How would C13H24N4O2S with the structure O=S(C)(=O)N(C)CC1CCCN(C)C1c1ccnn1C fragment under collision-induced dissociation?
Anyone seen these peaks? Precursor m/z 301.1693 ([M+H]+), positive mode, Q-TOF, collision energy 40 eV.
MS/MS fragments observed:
strong (>30%): 95.061 [C5H7N2+] 122.027 [C3H8NO2S+] 135.092 [C8H11N2+]
medium (5-30%): 70.064 [C4H8N+] 94.065 [C6H8N+] 95.072 [C6H9N+] 96.081 [C6H10N+] 97.088 [C6H11N+] 108.081 [C7H10N+] 109.076 [C6H9N2+] 110.097 [C7H12N+] 133.076 [C8H9N2+] 149.107 [C9H13N2+] 159.093 [C10H11N2+] 161.107 [C10H13N2+] 192.149 [C11H18N3+]
CCS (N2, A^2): 164.7
